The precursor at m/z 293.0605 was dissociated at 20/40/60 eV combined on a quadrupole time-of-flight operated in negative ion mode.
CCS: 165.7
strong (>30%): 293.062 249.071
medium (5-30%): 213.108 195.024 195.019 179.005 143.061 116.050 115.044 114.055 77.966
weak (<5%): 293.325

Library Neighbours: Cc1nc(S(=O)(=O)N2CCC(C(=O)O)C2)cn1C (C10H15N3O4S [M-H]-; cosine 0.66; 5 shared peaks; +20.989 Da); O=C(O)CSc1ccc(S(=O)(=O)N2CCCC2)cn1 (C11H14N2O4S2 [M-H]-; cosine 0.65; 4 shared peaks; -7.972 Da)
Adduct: [M-H]-
Formula: C13H14N2O4S
Rdbe: 8
Smiles: O=C(O)C1CCN(S(=O)(=O)c2c[nH]c3ccccc23)C1
